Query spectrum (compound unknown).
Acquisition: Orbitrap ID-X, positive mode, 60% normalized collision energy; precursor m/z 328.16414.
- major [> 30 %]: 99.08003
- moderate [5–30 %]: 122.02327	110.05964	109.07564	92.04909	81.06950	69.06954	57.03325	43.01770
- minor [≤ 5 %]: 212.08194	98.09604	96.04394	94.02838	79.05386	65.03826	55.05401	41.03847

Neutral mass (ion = [M+H]+): 328.16414 - 1.0073 = 327.1569 Da.
Candidates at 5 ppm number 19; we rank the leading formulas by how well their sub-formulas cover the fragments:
C11H18FN9O2 +0.3 ppm, 100%
C12H22N7O2P -1.2 ppm, 100%
C18H21N3O3 -4.4 ppm, 100%
Rather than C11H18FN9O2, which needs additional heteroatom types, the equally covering C18H21N3O3 is selected (-4.4 ppm, RDBE 10).
Working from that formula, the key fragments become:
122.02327 C6H4NO2+, loss of C12H18N2O
110.05964 C6H8NO+, loss of C12H14N2O2
109.07564 C6H9N2+, loss of C12H13NO3
99.08003 C6H11O+, loss of C12H11N3O2
69.06954 C5H9+, loss of C13H13N3O3
Compound: Cc1cccc(NC(=O)c2ccc(OCC3CCOCC3)nc2)n1; Formula: C18H21N3O3
